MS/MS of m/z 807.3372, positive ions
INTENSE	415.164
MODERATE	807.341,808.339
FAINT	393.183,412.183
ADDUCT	[2M+Na]+
FORMULA	C23H24N2O4
RDBE	13
INSTRUMENT	Bruker timsTOF Pro 2
COLLISION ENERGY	20 eV
CCS	274.4
